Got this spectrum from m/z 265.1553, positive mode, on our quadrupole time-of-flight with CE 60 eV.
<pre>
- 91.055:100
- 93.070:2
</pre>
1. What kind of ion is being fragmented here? [M+H]+
2. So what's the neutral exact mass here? 264.1474
3. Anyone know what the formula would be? C14H20N2O3
4. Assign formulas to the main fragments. 91.055 C7H7+
5. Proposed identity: N-[(2-methoxyphenyl)methyl]-N-methylmorpholine-2-carboxamide
6. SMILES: COc1ccccc1CN(C)C(=O)C1CNCCO1
